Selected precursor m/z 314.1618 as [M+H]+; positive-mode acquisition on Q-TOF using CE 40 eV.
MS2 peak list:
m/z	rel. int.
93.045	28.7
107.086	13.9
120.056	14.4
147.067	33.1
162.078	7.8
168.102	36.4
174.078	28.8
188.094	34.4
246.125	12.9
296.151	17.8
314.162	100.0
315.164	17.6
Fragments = 296.151 C16H18N5O+; 188.094 C9H10N5+; 174.078 C8H8N5+; 168.102 C9H14NO2+; 147.067 C7H7N4+
Formula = C16H19N5O2
Smiles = O=C(O)C1CC2CCC1CN(c1cncc(-n3cccn3)n1)C2
Name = 3-[6-(1H-pyrazol-1-yl)pyrazin-2-yl]-3-azabicyclo[3.2.2]nonane-6-carboxylic acid
